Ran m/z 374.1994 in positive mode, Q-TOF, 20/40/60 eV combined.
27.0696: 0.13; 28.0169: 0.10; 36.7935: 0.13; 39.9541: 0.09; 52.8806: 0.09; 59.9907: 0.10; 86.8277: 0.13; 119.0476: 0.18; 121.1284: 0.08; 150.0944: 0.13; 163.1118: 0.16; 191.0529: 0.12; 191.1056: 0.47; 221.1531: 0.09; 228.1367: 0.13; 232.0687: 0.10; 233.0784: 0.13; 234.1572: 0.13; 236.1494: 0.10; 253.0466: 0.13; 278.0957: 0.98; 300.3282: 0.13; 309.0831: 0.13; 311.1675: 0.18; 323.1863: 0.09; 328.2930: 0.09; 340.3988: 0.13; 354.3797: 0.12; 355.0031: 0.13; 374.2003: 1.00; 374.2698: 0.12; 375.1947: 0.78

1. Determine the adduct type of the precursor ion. [M+H]+
2. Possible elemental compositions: C19H24FN5O2 (+1.9 ppm), C20H33Cl2NO (-4.8 ppm), C22H31NS2 (+6.2 ppm), C12H29F2N7S2 (+7.3 ppm), C21H27NO5 (+8.6 ppm); 53 CHNOPSFCl formulas within 10 ppm
3. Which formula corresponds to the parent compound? C19H24FN5O2
4. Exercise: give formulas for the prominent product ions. 28.0169 CH2N+
5. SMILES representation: n1(-c2ccccc2F)nc(C(=O)NC2(C(N)=O)CCCCC2)nc1CCC
6. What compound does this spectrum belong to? N-(1-carbamoylcyclohexyl)-1-(2-fluorophenyl)-5-propyl-1H-1,2,4-triazole-3-carboxamide
